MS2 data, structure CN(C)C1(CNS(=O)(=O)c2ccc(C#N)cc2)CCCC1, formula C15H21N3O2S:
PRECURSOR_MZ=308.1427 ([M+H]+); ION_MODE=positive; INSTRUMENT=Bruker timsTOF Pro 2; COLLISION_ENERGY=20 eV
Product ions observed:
81.0703 7 C6H9+
165.9968 8 C7H4NO2S+
195.0233 61 C8H7N2O2S+
263.0855 45 C13H15N2O2S+
308.1433 100 C15H22N3O2S+
